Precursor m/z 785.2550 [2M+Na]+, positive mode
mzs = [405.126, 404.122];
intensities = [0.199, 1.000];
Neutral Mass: 381.1325
Formula: C20H19N3O5
Fragments: 404.122 C20H19N3NaO5+
Instrument: Bruker timsTOF Pro 2
Collision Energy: 20 eV
Ccs: 261.9
